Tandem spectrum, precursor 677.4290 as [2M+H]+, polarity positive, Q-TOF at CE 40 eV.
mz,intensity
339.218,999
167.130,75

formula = C20H26N4O
fragments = 339.218 C20H27N4O+, 167.130 C8H15N4+
smiles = O=C(Cc1ccc2c(c1)CCCC2)NCc1nnc2n1CCCCC2
